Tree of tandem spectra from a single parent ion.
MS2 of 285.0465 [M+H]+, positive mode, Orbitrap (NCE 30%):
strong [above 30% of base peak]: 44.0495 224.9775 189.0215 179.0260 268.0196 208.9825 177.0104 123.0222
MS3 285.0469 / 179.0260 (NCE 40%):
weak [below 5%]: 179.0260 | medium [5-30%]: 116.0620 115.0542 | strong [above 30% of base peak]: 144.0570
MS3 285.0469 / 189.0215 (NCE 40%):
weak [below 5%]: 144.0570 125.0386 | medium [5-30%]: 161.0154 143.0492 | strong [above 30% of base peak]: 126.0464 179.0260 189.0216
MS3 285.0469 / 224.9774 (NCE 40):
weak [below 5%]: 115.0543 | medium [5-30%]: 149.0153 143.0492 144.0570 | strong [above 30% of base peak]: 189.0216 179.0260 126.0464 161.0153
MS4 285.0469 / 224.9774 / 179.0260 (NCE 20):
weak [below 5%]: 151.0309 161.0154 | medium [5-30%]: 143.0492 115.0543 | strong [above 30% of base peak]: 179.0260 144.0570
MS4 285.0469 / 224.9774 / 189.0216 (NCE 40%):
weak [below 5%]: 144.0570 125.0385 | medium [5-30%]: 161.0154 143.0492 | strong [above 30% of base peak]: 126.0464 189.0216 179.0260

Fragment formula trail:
C12H14ClN2O2S+, minus C2H8N2 gives C10H6ClO2S+
formula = C12H13ClN2O2S
class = Naphthalenes / Naphthalene sulfonic acids and derivatives
smiles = NCCNS(=O)(=O)c1cccc2c(Cl)cccc12
